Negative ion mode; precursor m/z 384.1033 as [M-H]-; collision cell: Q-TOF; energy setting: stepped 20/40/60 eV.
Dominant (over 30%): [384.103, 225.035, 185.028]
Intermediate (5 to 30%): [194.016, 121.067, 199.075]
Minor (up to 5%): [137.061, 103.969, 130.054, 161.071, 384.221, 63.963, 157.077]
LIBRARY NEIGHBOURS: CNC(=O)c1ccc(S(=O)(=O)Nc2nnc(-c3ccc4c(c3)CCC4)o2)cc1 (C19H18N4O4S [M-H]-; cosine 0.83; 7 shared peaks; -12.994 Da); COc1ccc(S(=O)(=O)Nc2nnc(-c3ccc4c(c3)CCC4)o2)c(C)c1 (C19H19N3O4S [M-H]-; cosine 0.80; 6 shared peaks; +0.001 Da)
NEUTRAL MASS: 385.1096
FORMULA: C19H19N3O4S
PRECURSOR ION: C19H18N3O4S-
FRAGMENTS: 185.028 C8H9O3S-, 121.067 C8H9O-
GROUPS: methoxy, sulfonamide, benzene ring
NAME: N-[5-(2,3-dihydro-1H-inden-5-yl)-1,3,4-oxadiazol-2-yl]-3-(methoxymethyl)benzene-1-sulfonamide
SMILES: C1Cc2ccc(-c3nnc(NS(=O)(=O)c4cccc(COC)c4)o3)cc2C1
